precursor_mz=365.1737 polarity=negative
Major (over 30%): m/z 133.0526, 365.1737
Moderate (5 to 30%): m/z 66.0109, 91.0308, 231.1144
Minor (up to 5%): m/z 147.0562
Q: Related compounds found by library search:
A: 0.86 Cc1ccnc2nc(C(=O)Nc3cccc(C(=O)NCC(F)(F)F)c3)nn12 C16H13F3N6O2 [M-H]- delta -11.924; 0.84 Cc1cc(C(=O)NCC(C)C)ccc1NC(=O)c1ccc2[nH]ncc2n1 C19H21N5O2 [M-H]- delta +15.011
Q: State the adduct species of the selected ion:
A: [M-H]-
Q: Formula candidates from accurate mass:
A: C11H24ClFN10O (+0.7 ppm), C19H22N6O2 (+1.5 ppm), C11H26F4N6OS (-4.1 ppm), C10H25F3N6O5 (-7.9 ppm), C17H32Cl2N2O2 (-8.5 ppm); 62 CHNOPSFCl formulas within 10 ppm
Q: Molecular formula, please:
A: C19H22N6O2
Q: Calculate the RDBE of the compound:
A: 12
Q: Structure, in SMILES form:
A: CCC(C)C(=O)Nc1cccc(CNC(=O)c2nc3nccc(C)n3n2)c1
Q: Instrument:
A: Bruker timsTOF Pro 2
Q: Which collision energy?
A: stepped 20/40/60 eV
Q: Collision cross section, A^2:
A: 192.9
